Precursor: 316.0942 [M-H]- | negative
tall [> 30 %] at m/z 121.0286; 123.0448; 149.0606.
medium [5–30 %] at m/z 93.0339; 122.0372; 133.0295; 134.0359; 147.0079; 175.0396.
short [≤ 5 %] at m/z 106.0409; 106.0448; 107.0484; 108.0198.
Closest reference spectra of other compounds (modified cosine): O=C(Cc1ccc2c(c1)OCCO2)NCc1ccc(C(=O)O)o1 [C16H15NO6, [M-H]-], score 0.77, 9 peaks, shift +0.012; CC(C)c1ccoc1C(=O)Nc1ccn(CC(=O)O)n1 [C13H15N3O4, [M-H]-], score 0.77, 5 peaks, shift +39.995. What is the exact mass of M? 317.1012. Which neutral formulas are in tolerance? C15H15N3O5 (+1.0 ppm), C15H16ClN5O (-9.0 ppm), C12H19N3O5S (-9.7 ppm), C7H18Cl2FN9 (-9.9 ppm); 51 CHNOPSFCl formulas within 10 ppm. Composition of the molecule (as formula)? C15H15N3O5. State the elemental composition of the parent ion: C15H14N3O5-. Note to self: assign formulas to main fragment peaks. 175.0396 C10H7O3-, 149.0606 C9H9O2-, 123.0448 C7H7O2-, 122.0372 C5H4N3O-, 121.0286 C7H5O2-. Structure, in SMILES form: O=C(O)Cn1ccc(NC(=O)Cc2ccc3c(c2)OCCO3)n1. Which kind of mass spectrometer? Bruker timsTOF Pro 2. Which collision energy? 40 eV. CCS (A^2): 179.0.
